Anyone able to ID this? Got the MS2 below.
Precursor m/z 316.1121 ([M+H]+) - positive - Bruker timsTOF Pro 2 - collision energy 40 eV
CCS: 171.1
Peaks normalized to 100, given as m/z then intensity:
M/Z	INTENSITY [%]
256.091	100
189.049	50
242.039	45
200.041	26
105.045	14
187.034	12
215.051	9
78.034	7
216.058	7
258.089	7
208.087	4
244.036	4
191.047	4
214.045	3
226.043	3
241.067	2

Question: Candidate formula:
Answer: C16H17N3O2S
Question: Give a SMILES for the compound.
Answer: CCC(OC)C(=O)Nc1c(-c2cccs2)nc2ccccn12
